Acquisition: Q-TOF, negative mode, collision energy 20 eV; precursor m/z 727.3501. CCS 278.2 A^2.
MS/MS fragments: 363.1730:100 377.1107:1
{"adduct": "[2M-H]-", "formula": "C22H24N2O3", "fragments": "363.1730 C22H23N2O3-"}
